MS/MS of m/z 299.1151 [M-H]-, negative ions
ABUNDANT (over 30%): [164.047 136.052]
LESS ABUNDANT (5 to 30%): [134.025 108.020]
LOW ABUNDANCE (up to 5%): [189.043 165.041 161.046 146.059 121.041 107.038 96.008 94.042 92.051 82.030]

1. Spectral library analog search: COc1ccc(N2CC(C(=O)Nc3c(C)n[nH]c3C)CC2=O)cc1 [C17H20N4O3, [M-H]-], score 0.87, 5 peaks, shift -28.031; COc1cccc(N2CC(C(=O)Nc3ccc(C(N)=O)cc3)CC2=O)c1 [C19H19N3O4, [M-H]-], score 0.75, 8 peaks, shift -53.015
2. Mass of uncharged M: 300.1222
3. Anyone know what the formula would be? C15H16N4O3
4. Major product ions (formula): 164.047 C7H6N3O2-; 136.052 C6H6N3O-; 134.025 C7H4NO2-
5. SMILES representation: COc1ccc(N2CC(C(=O)Nc3cn[nH]c3)CC2=O)cc1
6. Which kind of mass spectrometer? Bruker timsTOF Pro 2
7. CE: 40 eV
8. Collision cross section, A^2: 177.5
